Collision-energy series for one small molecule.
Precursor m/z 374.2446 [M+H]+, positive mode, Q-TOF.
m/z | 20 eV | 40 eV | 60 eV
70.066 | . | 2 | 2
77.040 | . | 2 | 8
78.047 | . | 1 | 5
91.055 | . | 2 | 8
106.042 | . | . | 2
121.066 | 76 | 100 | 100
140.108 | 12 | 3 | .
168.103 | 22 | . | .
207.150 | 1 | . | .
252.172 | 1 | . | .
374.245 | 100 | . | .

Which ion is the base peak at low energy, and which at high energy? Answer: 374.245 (C21H32N3O3+) and 121.066 (C8H9O+), respectively.
FRAGMENTS	168.103 C9H14NO2+, 140.108 C8H14NO+, 121.066 C8H9O+
FORMULA	C21H31N3O3
NAME	1-(2-{4-[(4-methoxyphenyl)methyl]piperazine-1-carbonyl}pyrrolidin-1-yl)-2-methylpropan-1-one
SMILES	COc1ccc(CN2CCN(C(=O)C3CCCN3C(=O)C(C)C)CC2)cc1
